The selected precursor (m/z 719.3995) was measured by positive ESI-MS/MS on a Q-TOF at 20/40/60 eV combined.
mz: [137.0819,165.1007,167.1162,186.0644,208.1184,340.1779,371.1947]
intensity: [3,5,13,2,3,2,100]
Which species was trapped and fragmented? [2M+Na]+. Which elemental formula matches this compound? C19H28N2O4. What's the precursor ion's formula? C38H56N4NaO8+. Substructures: amide; methoxy; benzene ring. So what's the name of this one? N-[(tert-butylcarbamoyl)methyl]-2-[2-methoxy-4-(prop-1-en-1-yl)phenoxy]-N-methylacetamide. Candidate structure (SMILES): CC=Cc1ccc(OCC(=O)N(C)CC(=O)NC(C)(C)C)c(OC)c1.
